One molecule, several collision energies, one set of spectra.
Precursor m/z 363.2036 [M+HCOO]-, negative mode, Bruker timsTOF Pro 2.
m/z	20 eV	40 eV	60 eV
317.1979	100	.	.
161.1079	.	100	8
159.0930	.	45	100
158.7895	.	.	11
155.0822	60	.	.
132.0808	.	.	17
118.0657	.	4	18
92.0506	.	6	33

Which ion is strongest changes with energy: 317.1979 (C17H25N4O2-) at the low end, 159.0930 (C10H11N2-) at the high end.
{"formula": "C17H26N4O2", "smiles": "CC(C)C(=O)NCCNC(=O)N1CCC(Nc2ccccc2)C1"}
